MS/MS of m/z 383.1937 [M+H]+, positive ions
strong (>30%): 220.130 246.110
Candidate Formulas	C18H22N8O2 (-0.4 ppm), C15H28F6N2S (-3.4 ppm), C17H35ClN2OS2 (-4.0 ppm), C17H34O5S2 (+4.3 ppm), C20H31ClN2OS (+4.9 ppm); 36 CHNOPSFCl formulas within 5 ppm
Formula	C18H22N8O2
Fragments	246.110 C10H12N7O+, 220.130 C9H14N7+
Rdbe	12
Smiles	O(CC)c1ccc(NC(=O)N2CCN(c3ncnc4c3nnn4C)CC2)cc1
Instrument	Orbitrap ID-X
Collision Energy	NCE 20%
